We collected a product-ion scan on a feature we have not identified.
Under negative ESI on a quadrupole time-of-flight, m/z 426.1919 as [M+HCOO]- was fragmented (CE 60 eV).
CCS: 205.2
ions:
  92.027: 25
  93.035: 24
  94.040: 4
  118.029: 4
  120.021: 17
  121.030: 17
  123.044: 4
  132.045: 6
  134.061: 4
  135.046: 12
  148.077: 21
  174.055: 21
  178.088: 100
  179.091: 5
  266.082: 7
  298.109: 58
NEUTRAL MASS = 381.1940
FRAGMENTS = 298.109 C17H16NO4-, 178.088 C10H12NO2-, 148.077 C9H10NO-, 93.035 C6H5O-, 92.027 C6H4O-
FORMULA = C23H27NO4
RDBE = 11
GROUPS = amide, phenol, benzene ring, morpholine
SMILES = O=C(c1ccc(OC2CCCCC2)cc1)N1CCOC(c2cccc(O)c2)C1
